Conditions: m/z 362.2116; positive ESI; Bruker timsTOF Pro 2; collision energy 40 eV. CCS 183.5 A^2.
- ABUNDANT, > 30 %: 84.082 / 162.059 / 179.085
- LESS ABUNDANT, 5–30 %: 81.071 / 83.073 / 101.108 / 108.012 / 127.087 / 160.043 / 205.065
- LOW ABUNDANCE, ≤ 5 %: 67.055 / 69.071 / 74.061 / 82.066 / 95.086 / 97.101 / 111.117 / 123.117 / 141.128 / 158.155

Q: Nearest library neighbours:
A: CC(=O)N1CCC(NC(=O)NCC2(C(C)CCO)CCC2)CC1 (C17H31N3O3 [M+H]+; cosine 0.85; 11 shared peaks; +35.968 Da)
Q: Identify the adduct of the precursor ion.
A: [M+H]+
Q: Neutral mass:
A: 361.2035
Q: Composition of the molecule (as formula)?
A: C16H31N3O4S
Q: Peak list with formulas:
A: 162.059 C6H12NO2S+; 108.012 C2H6NO2S+; 84.082 C5H10N+
Q: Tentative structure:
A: CC(C)CC1CC(NC(=O)NCC2CCN(S(C)(=O)=O)C2)CCO1
